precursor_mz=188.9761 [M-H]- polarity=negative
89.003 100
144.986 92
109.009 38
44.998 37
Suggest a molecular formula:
C7H4ClFO3
Best-matching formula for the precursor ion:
C7H3ClFO3-
What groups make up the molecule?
carboxylic acid, phenol, benzene ring, aryl fluoride, aryl chloride
Which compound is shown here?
3-chloro-5-fluoro-4-hydroxybenzoic acid
What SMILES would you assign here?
O=C(O)c1cc(F)c(O)c(Cl)c1
Instrument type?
Orbitrap ID-X
Collision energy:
60% (normalized)
